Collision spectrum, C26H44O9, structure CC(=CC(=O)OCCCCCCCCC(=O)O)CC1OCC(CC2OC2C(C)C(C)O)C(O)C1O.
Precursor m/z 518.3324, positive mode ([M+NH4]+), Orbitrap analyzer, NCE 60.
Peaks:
111.044 [69.4] [C6H7O2+] 105.069 [69.6] [C8H9+] 97.064 [67.0] [C6H9O+] 95.049 [74.3] [C6H7O+] 93.069 [75.2] [C7H9+] 83.049 [100.0] [C5H7O+] 81.069 [77.7] [C6H9+] 69.033 [92.5] [C4H5O+]
